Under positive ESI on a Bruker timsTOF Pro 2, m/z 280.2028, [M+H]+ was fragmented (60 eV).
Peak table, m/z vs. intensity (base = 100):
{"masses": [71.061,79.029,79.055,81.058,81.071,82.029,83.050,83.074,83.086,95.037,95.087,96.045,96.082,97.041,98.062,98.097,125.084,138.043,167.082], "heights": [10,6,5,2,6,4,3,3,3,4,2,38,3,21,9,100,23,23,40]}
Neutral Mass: 279.1947
Precursor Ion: C15H26N3O2+
Fragments: 167.082 C8H11N2O2+, 98.097 C6H12N+, 96.045 C5H6NO+
Formula: C15H25N3O2
Rdbe: 5
Groups: urea, pyrrolidine
Smiles: CCCc1ncc(CNC(=O)N2CC(C)CC2(C)C)o1
